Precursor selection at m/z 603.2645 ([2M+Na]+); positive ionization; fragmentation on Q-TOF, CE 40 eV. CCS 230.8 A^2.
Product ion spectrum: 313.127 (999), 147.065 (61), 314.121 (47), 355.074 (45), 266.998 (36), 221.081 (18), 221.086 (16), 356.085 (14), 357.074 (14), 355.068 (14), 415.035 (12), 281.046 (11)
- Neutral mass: 290.1379
- What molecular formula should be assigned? C14H18N4O3
- Interpreted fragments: 313.127 C14H18N4NaO3+
